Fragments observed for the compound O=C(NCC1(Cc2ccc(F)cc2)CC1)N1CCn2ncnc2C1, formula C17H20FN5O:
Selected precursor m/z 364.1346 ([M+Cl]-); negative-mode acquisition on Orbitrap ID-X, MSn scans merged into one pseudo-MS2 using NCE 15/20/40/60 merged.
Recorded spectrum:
mz <- c(41.998, 92.051, 93.034, 123.067, 140.072, 156.012, 280.065, 328.158, 364.134)
intensity <- c(10, 6, 25, 3, 2, 11, 100, 3, 70)
